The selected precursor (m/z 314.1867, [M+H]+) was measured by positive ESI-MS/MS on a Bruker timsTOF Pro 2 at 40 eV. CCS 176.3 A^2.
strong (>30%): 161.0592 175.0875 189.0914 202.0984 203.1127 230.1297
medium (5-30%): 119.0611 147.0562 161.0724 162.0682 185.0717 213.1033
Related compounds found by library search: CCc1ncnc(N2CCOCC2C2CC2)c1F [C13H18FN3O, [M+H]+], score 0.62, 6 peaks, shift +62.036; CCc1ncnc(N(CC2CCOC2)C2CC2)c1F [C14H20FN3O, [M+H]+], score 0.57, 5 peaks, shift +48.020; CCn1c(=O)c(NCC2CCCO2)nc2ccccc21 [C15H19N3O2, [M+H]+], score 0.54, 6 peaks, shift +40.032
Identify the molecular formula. C18H23N3O2
What's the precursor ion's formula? C18H24N3O2+
Annotate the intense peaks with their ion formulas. 230.1297 C13H16N3O+; 202.0984 C11H12N3O+; 175.0875 C10H11N2O+
What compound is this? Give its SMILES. CCn1c(=O)c(N2CC(C)OC(C3CC3)C2)nc2ccccc21
Identify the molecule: 3-(2-cyclopropyl-6-methylmorpholin-4-yl)-1-ethyl-1,2-dihydroquinoxalin-2-one
